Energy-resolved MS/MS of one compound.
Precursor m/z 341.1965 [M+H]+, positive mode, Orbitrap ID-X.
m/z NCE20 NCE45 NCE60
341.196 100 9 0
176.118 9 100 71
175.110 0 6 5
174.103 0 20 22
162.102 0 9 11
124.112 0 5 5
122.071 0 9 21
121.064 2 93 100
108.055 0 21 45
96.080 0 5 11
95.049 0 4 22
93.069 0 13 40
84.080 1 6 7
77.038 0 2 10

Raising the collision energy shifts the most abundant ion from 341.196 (C19H25N4O2+) to 121.064 (C8H9O+).
Assign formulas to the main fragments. 176.118 C10H14N3+; 174.103 C10H12N3+; 162.102 C9H12N3+; 122.071 C6H8N3+; 121.064 C8H9O+; 108.055 C5H6N3+; 96.080 C6H10N+; 95.049 C6H7O+
Which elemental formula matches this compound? C19H24N4O2
Can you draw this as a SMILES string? CC(Oc1ccccc1)C(=O)NCC1CCN(c2cnccn2)CC1
